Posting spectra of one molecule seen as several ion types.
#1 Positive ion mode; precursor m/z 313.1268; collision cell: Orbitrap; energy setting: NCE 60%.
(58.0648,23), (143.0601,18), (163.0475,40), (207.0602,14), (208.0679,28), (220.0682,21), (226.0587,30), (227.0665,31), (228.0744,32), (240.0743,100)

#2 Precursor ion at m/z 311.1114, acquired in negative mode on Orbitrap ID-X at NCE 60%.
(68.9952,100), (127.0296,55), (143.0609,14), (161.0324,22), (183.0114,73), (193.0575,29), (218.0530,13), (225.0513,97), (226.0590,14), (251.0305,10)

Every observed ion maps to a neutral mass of 312.1195 from 313.1268 as [M+H]+, 312.1187 from 311.1114 as [M-H]-.
FORMULA	C14H15F3N4O
FRAGMENTS	from the [M+H]+ precursor, 240.0743 C11H9F3N3+; 228.0744 C10H9F3N3+; 226.0587 C10H7F3N3+; 208.0679 C10H8F2N3+; 58.0648 C3H8N+
SMILES	CCNC(=O)CN(C)c1nc(C(F)(F)F)nc2ccccc12
